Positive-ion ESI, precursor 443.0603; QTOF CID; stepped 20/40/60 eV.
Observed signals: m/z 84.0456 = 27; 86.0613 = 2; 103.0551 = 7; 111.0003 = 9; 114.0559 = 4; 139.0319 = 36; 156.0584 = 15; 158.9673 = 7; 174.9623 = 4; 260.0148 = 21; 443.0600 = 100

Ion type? [M+H]+. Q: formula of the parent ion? C19H21Cl2N2O4S+. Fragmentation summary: 260.0148 C10H11ClNO3S+; 174.9623 C6H4ClO2S+; 158.9673 C6H4ClOS+; 156.0584 C8H11ClN+; 114.0559 C5H8NO2+; 111.0003 C6H4Cl+; 103.0551 C8H7+; 84.0456 C4H6NO+. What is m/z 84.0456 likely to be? C4H6NO+. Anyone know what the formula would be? C19H20Cl2N2O4S. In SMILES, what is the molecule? O=C(NCCc1ccc(Cl)cc1)C1CN(S(=O)(=O)c2ccccc2Cl)CCO1.
